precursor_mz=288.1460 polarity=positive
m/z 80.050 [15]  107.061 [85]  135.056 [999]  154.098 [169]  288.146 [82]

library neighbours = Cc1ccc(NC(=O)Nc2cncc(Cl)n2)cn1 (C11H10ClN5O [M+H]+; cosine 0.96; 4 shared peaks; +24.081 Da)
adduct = [M+H]+
formula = C14H17N5O2
precursor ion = C14H18N5O2+
groups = amide, pyrrolidine, pyrazole
smiles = Cc1noc(C2CCN(C(=O)c3c[nH]nc3C3CC3)C2)n1
instrument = Bruker timsTOF Pro 2
collision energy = 20 eV
ccs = 167.3
